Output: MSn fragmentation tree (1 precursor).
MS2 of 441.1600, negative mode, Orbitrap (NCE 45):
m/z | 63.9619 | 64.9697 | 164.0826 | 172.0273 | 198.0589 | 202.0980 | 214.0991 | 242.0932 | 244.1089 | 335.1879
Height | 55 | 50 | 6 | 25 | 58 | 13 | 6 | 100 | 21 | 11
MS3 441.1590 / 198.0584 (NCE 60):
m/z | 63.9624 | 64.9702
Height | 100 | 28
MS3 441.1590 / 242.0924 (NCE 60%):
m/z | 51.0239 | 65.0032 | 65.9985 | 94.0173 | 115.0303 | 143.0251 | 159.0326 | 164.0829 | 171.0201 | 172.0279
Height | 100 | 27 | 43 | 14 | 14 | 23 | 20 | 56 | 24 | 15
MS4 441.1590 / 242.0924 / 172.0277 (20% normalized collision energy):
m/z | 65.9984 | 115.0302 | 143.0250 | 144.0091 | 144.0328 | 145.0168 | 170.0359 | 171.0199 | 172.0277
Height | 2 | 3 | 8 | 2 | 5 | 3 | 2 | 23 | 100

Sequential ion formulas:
C22H25N4O4S-, minus C13H13N3O2 gives C9H12NO2S-
C22H25N4O4S-, minus C9H13NO2S gives C13H12N3O2-, minus C4H8N gives C9H4N2O2-
Q: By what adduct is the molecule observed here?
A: [M-H]-
Q: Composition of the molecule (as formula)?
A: C22H26N4O4S
Q: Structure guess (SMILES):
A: c1cccc(CCCNS(=O)(=O)c2cc(-c3[nH]ncc3C(=O)N3CCCC3)oc2C)c1
Q: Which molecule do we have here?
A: 2-METHYL-N-(3-PHENYLPROPYL)-5-[4-(PYRROLIDINE-1-CARBONYL)-1H-PYRAZOL-5-YL]FURAN-3-SULFONAMIDE
